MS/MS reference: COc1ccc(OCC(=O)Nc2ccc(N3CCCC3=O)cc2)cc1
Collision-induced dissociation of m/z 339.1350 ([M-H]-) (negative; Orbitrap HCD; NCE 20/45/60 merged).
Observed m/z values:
- 94.0295 = 0.409
- 108.0214 = 0.149
- 160.0403 = 0.220
- 255.0769 = 0.599
- 339.1336 = 1.000
